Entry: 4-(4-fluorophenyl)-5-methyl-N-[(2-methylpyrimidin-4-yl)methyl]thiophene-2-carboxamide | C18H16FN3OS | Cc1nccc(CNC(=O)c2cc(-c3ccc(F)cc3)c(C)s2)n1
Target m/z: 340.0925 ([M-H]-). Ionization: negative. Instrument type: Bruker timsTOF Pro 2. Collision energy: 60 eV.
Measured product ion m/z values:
190.0255 [100] C11H7FS-, 159.0617 [76], 189.0178 [22] C11H6FS-, 96.0040 [11], 157.0460 [9], 171.0266 [8] C11H7S-, 93.0463 [7] C5H5N2-, 170.0182 [6], 164.0094 [3], 151.0012 [3], 133.0471 [3]
